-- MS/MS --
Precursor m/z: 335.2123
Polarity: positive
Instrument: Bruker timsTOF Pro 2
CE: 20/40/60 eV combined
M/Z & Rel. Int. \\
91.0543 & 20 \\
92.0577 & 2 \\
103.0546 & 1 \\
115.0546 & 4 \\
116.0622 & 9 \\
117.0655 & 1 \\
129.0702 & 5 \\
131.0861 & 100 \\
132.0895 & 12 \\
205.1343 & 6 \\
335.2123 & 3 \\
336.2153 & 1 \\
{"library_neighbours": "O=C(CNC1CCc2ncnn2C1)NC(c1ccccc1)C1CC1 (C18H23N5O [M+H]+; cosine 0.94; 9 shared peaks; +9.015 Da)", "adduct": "[M+H]+", "neutral_mass": "334.2045", "candidate_formulas": "C9H25F3N8O2 (-0.7 ppm), C22H26N2O (+1.5 ppm), C12H27FN8S (-3.9 ppm), C21H31ClO (-3.9 ppm), C19H30N2OS (-8.6 ppm); 19 CHNOPSFCl formulas within 10 ppm", "formula": "C22H26N2O", "fragments": "131.0861 C10H11+; 116.0622 C9H8+; 91.0543 C7H7+", "diagnostic_ions": "91.0543 = benzyl/tropylium", "name": "1-benzyl-4-({[(2,3-dihydro-1H-inden-5-yl)methyl]amino}methyl)pyrrolidin-2-one", "smiles": "O=C1CC(CNCc2ccc3c(c2)CCC3)CN1Cc1ccccc1"}
